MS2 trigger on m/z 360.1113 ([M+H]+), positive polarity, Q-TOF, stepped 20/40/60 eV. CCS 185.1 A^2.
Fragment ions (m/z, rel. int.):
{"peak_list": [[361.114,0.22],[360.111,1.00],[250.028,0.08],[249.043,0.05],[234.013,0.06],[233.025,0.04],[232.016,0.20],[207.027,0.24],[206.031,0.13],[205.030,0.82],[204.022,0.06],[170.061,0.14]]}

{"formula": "C18H18ClN3O3", "smiles": "O=C1CCCC(CNC(=O)c2ccc(Oc3ccncc3)c(Cl)c2)N1", "name": "3-chloro-N-{[(2R)-6-oxopiperidin-2-yl]methyl}-4-(pyridin-4-yloxy)benzamide"}
